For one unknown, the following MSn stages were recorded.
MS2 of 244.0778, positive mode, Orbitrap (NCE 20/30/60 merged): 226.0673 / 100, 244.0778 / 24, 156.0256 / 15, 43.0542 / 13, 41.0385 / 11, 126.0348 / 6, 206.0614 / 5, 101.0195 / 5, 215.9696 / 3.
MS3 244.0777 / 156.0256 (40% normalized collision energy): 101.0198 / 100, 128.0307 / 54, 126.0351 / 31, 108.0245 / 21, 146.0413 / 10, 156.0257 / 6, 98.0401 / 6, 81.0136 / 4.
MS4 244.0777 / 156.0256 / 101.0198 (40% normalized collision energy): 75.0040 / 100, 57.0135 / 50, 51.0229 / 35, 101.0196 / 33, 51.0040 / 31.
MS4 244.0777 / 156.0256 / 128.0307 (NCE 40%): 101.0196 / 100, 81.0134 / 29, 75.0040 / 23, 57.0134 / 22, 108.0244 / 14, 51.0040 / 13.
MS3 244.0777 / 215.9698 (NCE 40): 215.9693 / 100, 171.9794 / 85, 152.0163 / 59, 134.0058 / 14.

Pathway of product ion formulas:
C11H12F2NO3+, minus C4H8O2 gives C7H4F2NO+, minus C2HNO gives C5H3F2+
C11H12F2NO3+, minus C4H8O2 gives C7H4F2NO+, minus CO gives C6H4F2N+
adduct	[M+H]+
formula	C11H11F2NO3
smiles	CC(C)C(=O)Nc1cc(C(=O)O)c(F)cc1F
